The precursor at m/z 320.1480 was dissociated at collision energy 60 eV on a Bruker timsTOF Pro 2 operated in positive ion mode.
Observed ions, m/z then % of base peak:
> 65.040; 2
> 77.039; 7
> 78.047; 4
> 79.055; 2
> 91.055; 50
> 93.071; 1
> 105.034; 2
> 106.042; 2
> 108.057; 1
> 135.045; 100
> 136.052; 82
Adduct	[M+H]+
Precursor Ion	C15H21F3NO3+
Formula	C15H20F3NO3
Groups	alcohol, methoxy, tertiary amine, benzene ring, piperidine, trifluoromethyl
Smiles	COc1cccc(CN2CCC(O)(C(F)(F)F)CC2)c1OC
